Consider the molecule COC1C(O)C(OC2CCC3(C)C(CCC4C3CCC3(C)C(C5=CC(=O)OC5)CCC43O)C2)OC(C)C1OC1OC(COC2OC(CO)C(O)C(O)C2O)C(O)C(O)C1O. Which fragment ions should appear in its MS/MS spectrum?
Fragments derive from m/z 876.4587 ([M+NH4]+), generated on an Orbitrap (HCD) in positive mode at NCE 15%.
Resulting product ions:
77.059 85
85.028 285
99.044 77
111.044 110
117.054 71
129.054 395
143.070 82
145.049 77
161.081 110
255.086 77
273.097 267
323.134 875
325.113 153
339.232 69
357.242 121
375.254 999
